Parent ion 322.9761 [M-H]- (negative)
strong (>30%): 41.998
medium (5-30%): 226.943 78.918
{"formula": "C9H8BrF3N4O", "fragments": "226.943 C5H3BrF3N2-; 78.918 Br-; 41.998 CNO-", "diagnostic_ions": "78.918 = bromide; 41.998 = cyanate", "name": "2-[4-bromo-5-methyl-3-(trifluoromethyl)-1H-pyrazol-1-yl]-N-(cyanomethyl)acetamide", "smiles": "Cc1c(Br)c(C(F)(F)F)nn1CC(=O)NCC#N", "instrument": "Orbitrap ID-X", "collision_energy": "60% (normalized)"}
